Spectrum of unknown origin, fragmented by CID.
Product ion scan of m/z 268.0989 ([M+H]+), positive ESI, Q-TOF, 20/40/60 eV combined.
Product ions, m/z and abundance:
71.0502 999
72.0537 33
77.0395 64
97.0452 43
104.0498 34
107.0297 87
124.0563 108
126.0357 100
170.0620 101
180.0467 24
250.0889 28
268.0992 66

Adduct [M+H]+ -> M = 268.0989 - 1.0073 = 267.0916 Da
Candidate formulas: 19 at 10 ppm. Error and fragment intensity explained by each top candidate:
C14H10FN5 -1.5 ppm, 17%
C13H14FNO4 +3.5 ppm, 32%
C11H11F2N5O -5.8 ppm, 23%
C7H15FN5O3P +7.4 ppm, 27%
Final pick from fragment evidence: C13H14FNO4, at +3.5 ppm, RDBE 7.
Fragment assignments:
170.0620 C8H9FNO2+, loss of C5H6O2
124.0563 C7H7FN+, loss of C6H8O4
107.0297 C7H4F+, loss of C6H11NO4
104.0498 C7H6N+, loss of C6H9FO4
97.0452 C6H6F+, loss of C7H9NO4
71.0502 C4H7O+, loss of C9H8FNO3
These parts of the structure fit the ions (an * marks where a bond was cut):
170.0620 *Nc1ccc(CC(=O)O)c(F)c1
124.0563 *Cc1ccc(N*)cc1F
107.0297 *Cc1ccc(*)cc1F
97.0452 *c1ccc(*)c(F)c1
All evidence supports C13H14FNO4 with the connectivity O=C(O)Cc1ccc(NC(=O)C2CCCO2)cc1F.
